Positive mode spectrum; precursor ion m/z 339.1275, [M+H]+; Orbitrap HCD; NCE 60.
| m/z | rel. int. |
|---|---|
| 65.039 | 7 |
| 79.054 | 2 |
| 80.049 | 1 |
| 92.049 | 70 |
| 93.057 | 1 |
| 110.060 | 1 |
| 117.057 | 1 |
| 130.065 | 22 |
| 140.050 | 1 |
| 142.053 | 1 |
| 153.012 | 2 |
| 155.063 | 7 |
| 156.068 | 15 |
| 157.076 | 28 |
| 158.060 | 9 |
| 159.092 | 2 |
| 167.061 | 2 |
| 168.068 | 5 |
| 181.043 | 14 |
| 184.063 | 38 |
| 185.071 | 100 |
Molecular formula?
C18H18N4OS
Label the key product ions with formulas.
185.071 C11H9N2O+, 184.063 C11H8N2O+, 181.043 C8H9N2OS+, 157.076 C10H9N2+, 156.068 C10H8N2+, 155.063 C7H11N2S+, 92.049 C6H6N+, 65.039 C5H5+
What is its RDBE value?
12
Functional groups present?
amide; pyridine; thiazole
Predicted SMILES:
O=C(Nc1nc2c(s1)CCCC2)c1cccn1Cc1ccncc1
Chemical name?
1-[(pyridin-4-yl)methyl]-N-(4,5,6,7-tetrahydro-1,3-benzothiazol-2-yl)-1H-pyrrole-2-carboxamide
